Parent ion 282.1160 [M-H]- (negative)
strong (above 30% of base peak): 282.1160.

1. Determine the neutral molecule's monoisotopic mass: 283.1233
2. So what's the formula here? C15H14FN5
3. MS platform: Orbitrap ID-X
4. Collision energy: NCE 20
